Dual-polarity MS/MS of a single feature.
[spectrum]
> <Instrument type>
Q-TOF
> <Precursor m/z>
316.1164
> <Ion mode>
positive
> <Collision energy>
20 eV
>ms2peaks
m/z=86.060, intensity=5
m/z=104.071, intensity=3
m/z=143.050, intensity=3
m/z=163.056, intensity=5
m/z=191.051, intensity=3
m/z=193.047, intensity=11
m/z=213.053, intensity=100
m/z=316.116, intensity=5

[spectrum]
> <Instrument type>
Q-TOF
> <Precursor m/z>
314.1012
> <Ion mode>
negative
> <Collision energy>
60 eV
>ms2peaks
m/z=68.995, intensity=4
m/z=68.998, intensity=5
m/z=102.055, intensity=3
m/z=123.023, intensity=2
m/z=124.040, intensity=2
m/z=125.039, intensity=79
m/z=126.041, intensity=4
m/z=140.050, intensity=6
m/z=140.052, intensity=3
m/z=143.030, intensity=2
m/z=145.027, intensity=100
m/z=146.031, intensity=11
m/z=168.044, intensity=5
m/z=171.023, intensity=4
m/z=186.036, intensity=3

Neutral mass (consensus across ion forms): 315.1091 from 316.1164 as [M+H]+, 315.1085 from 314.1012 as [M-H]-
Question: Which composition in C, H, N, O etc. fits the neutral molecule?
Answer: C15H16F3NO3
Question: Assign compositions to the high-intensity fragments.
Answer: from the [M-H]- precursor, 186.036 C11H5FNO-, 145.027 C7H4F3-, 140.050 C10H6N-, 125.039 C10H5-, 68.995 CF3-
Question: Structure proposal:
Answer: O=C(O)CCCNC(=O)C1CC1c1ccccc1C(F)(F)F
